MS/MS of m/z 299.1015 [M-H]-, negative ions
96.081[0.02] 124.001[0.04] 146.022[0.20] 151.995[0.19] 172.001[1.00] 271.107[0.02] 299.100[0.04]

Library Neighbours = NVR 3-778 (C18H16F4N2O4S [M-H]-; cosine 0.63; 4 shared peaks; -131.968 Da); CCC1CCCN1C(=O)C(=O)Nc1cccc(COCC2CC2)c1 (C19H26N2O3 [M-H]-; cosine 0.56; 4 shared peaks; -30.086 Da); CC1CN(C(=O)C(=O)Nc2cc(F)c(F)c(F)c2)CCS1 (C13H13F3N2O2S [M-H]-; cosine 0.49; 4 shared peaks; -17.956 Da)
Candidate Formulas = C10H21ClN2O6 (-0.1 ppm), C14H15F3N2O2 (+0.7 ppm), C13H26Cl2OS (+2.1 ppm), C11H25ClN2OS2 (-3.0 ppm); 42 CHNOPSFCl formulas within 10 ppm
Formula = C14H15F3N2O2
Smiles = O=C(Nc1cc(F)c(F)c(F)c1)C(=O)N1CCCCCC1
Instrument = Bruker timsTOF Pro 2
Collision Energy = 40 eV
Ccs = 165.7
